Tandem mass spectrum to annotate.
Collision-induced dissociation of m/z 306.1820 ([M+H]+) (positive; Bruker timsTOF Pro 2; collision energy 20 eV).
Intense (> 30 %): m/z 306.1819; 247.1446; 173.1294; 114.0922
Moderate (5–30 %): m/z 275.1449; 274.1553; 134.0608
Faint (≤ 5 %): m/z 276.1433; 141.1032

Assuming [M+H]+, what neutral mass results? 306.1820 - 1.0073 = 305.1747 Da.
15 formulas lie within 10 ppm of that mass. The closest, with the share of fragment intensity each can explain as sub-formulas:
C16H23N3O3 +2.6 ppm, 93%
C10H24N7O2P +5.9 ppm, 86%
C9H20FN9O2 +7.6 ppm, 86%
On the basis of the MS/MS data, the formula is C16H23N3O3 (+2.6 ppm; 7 rings and double bonds).
Which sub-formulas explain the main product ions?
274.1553 C15H20N3O2+, loss of methanol (CH4O)
247.1446 C14H19N2O2+, loss of C2H5NO
173.1294 C8H17N2O2+, loss of C8H7NO
134.0608 C8H8NO+, loss of C8H16N2O2
114.0922 C6H12NO+, loss of C10H12N2O2
Fragment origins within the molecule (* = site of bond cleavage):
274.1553 *CC1(C(=O)NC)CCCN1C(=O)Cc1cccnc1C
247.1446 *C1(COC)CCCN1C(=O)Cc1cccnc1C
173.1294 *N1CCCC1(COC)C(=O)NC
134.0608 *C(=O)Cc1cccnc1C
All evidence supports C16H23N3O3 with the connectivity CNC(=O)C1(COC)CCCN1C(=O)Cc1cccnc1C.
